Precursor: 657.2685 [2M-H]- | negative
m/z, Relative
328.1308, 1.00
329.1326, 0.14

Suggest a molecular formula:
C17H19N3O4
Main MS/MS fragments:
328.1308 C17H18N3O4-
Instrument:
Bruker timsTOF Pro 2
Which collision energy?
20 eV
Collision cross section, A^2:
252.2
